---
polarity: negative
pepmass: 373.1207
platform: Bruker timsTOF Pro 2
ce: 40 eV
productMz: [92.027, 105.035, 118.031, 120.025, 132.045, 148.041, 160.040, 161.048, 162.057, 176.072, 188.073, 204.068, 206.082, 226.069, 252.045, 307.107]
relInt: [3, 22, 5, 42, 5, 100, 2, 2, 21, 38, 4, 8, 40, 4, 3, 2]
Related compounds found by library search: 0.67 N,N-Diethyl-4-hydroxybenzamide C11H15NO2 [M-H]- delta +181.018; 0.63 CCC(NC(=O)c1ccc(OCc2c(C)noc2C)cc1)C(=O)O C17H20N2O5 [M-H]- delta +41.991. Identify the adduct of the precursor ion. [M+HCOO]-. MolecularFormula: C18H17FN2O3. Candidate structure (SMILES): CC(O)CNC(=O)c1cccc(OCc2ccc(F)cc2C#N)c1. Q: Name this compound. 3-[(2-cyano-4-fluorophenyl)methoxy]-N-(2-hydroxypropyl)benzamide.
